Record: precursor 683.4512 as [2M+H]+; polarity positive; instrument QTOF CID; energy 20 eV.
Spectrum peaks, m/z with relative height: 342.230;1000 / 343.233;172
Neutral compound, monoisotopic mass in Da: 341.2216. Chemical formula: C19H27N5O. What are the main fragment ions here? 342.230 C19H28N5O+.
